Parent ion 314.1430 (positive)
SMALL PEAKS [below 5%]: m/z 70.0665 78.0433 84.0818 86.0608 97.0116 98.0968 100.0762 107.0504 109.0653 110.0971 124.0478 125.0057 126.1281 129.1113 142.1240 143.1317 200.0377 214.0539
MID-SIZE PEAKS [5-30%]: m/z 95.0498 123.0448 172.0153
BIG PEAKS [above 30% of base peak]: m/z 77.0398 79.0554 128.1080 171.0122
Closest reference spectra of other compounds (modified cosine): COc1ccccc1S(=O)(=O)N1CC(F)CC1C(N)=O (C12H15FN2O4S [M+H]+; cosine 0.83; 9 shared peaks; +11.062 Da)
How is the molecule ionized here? [M+H]+
What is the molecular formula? C15H23NO4S
Precursor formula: C15H24NO4S+
What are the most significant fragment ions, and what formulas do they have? 214.0539 C9H12NO3S+, 171.0122 C7H7O3S+, 128.1080 C7H14NO+, 126.1281 C8H16N+, 95.0498 C6H7O+, 84.0818 C5H10N+, 79.0554 C6H7+, 77.0398 C6H5+
Which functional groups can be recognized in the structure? methoxy; sulfonamide; benzene ring
SMILES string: O=S(=O)(c1ccccc1OC)N1CCCOC(C(C)C)C1
Library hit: 4-(2-methoxybenzenesulfonyl)-2-(propan-2-yl)-1,4-oxazepane
Which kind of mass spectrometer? Bruker timsTOF Pro 2
Collision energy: 40 eV
Collision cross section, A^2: 164.0
